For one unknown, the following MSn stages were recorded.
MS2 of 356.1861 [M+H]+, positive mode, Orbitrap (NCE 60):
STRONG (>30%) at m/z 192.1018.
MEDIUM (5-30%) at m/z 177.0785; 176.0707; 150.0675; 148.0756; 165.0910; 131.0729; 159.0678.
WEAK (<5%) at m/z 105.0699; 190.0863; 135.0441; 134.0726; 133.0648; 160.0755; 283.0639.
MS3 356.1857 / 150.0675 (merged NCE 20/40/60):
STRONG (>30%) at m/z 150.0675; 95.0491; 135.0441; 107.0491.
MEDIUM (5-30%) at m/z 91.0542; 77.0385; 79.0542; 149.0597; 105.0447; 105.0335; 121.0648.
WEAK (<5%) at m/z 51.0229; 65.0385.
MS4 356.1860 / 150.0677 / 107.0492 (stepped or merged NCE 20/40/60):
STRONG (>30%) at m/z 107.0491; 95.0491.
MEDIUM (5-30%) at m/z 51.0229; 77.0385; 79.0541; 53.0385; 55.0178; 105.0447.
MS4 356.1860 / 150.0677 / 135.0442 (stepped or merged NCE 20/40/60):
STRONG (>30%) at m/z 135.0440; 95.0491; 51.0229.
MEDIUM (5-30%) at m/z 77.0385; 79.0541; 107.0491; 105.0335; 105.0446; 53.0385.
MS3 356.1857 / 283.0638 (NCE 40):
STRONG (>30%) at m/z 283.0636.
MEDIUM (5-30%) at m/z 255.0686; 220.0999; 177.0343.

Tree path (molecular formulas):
C21H26NO4+, minus C12H16NO2 gives C9H10O2+, minus C2H3O gives C7H7O+
C21H26NO4+, minus C12H16NO2 gives C9H10O2+, minus CH3 gives C8H7O2+
Based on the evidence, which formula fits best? C21H25NO4. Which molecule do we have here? Rotundine. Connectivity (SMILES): COc1cc2c(cc1OC)C1Cc3ccc(OC)c(OC)c3CN1CC2.
